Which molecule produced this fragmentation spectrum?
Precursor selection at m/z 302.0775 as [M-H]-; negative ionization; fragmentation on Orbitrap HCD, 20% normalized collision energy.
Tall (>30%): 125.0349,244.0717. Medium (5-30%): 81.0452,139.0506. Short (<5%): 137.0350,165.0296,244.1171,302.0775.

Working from [M-H]-: M = 302.0775 + 1.0073 = 303.0848 Da.
5 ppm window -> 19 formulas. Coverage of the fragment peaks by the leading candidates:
C9H14ClN7O3 +0.4 ppm, 99%
C12H15F2N3O2S -1.7 ppm, 99%
C14H13N3O5 -2.5 ppm, 99%
Equal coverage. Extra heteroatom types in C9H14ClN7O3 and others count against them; C14H13N3O5 stands (-2.5 ppm, RDBE 10).
So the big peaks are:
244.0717 C12H10N3O3-, loss of C2H2O2
139.0506 C6H7N2O2-, loss of C8H5NO3
125.0349 C5H5N2O2-, loss of C9H7NO3
81.0452 C4H5N2-, loss of C10H7NO5
Annotation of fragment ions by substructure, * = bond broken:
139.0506 *COC(=O)c1cc(C)[nH]n1
125.0349 *OC(=O)c1cc(C)[nH]n1
81.0452 *c1cc(C)[nH]n1
Correct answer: Cc1cc(C(=O)OCC(=O)Nc2ccc3c(c2)OCO3)n[nH]1 with formula C14H13N3O5
